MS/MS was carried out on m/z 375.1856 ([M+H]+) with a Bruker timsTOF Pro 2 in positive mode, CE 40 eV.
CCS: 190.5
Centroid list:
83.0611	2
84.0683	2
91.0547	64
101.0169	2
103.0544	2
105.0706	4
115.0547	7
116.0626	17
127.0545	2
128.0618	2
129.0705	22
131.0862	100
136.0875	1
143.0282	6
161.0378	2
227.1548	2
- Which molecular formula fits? C19H26N4O2S
- Functional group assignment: tertiary amine, sulfonamide, benzene ring, piperazine, imidazole
- Proposed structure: Cc1nc(S(=O)(=O)N2CCN(Cc3ccccc3C3CC3)CC2)cn1C
